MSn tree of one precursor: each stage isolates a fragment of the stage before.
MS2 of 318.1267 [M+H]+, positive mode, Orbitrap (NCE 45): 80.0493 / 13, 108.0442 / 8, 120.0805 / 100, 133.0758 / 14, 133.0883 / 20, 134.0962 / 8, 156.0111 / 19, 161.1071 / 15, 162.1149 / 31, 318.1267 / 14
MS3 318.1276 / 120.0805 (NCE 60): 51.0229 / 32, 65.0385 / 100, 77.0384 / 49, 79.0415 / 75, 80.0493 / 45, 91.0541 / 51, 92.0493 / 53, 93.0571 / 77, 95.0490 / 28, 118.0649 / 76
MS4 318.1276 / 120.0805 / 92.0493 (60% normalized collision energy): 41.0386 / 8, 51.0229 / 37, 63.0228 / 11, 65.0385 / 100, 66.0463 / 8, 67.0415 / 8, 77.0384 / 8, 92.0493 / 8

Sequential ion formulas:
C16H20N3O2S+, minus C8H10N2O2S gives C8H10N+, minus C2H4 gives C6H6N+
{"formula": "C16H19N3O2S", "smiles": "Nc1ccc(S(=O)(=O)N2CCCCC2c2cccnc2)cc1"}
